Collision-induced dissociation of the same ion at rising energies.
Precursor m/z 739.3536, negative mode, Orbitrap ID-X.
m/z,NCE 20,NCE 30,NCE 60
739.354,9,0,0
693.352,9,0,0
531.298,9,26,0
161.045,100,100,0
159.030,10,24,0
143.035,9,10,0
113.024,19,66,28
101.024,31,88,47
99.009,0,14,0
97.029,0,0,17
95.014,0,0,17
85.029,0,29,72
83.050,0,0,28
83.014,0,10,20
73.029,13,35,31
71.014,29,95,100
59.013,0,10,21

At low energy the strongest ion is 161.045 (C6H9O5-), but at high energy 71.014 (C3H3O2-) outgrows it.
Question: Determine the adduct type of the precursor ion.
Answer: [M+HCOO]-
Question: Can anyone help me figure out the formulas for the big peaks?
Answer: 531.298 C30H43O8-, 161.045 C6H9O5-, 159.030 C6H7O5-, 143.035 C6H7O4-, 113.024 C5H5O3-, 101.024 C4H5O3-, 99.009 C4H3O3-, 97.029 C5H5O2-
Question: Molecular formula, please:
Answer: C36H54O13
Question: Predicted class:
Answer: Lipids and lipid-like molecules > Steroids and steroid derivatives > Steroid lactones
Question: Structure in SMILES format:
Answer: C12(C=O)CCC(OC3CC(OC)C(OC4OC(CO)C(O)C(O)C4O)C(C)O3)CC1CCC1C2CCC2(C)C(C3=CC(=O)OC3)CCC12O
Question: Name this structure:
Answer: Boivinide c
Question: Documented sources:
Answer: Strophanthus boivinii
